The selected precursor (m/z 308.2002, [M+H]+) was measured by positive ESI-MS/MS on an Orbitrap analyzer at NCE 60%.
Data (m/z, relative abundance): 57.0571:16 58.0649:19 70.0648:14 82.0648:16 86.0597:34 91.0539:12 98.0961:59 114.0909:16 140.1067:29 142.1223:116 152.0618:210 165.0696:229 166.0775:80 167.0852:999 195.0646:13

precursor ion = C21H26NO+
formula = C21H25NO
class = Diphenylmethanes
smiles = CN1C2CCC1CC(OC(c1ccccc1)c1ccccc1)C2
name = benztropine
